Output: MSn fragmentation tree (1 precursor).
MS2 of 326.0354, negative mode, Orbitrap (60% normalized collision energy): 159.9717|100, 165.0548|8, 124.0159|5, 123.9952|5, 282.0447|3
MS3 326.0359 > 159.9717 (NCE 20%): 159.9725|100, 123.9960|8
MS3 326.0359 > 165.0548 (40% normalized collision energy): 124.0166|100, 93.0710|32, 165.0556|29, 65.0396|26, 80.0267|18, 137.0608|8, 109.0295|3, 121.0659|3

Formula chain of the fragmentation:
C15H14Cl2NO3- -(C9H10O3)-> C6H4Cl2N-
C15H14Cl2NO3- -(C6H5Cl2N)-> C9H9O3-
1. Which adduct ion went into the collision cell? [M-H]-
2. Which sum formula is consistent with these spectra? C15H15Cl2NO3
3. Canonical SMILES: O=C(O)C1C2CCC(C2)C1C(=O)Nc1ccc(Cl)c(Cl)c1
4. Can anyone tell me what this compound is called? 3-[(3,4-dichloroanilino)carbonyl]bicyclo[2.2.1]heptane-2-carboxylic acid
